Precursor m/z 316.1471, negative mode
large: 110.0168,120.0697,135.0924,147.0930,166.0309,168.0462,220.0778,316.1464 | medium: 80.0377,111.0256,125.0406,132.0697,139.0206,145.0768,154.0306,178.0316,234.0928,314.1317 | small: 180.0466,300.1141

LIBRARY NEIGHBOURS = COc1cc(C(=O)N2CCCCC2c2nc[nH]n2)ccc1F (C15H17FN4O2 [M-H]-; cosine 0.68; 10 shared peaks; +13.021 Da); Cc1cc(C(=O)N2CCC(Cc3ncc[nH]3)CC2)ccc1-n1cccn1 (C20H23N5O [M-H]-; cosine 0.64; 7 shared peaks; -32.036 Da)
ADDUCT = [M-H]-
CANDIDATE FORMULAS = C17H20FN3O2 (+1.3 ppm), C14H24ClF4N (+3.3 ppm), C15H25FNO3P (-3.9 ppm); 29 CHNOPSFCl formulas within 10 ppm
FORMULA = C17H20FN3O2
PRECURSOR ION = C17H19FN3O2-
FRAGMENTS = 220.0778 C12H11FNO2-, 166.0309 C8H5FNO2-, 147.0930 C9H11N2-
GROUPS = amide, methoxy, benzene ring, piperidine, imidazole, aryl fluoride
SMILES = COc1cc(C(=O)N2CCC(Cc3ncc[nH]3)CC2)ccc1F
INSTRUMENT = Bruker timsTOF Pro 2
COLLISION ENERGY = 40 eV
CCS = 183.9
